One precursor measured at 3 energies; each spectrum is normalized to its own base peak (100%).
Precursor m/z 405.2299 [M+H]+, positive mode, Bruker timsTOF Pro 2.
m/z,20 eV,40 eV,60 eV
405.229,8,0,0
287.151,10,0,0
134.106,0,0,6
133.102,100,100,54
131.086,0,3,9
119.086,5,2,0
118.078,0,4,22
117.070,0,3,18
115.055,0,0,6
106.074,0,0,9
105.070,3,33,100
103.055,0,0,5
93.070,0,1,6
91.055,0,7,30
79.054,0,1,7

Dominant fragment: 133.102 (C10H13+) at low energy, 105.070 (C8H9+) at high energy.
Deduce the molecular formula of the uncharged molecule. C24H28N4O2
What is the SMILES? CC(C)c1ccc(Cn2nccc2NC(=O)C(=O)NC(C)(C)c2ccccc2)cc1
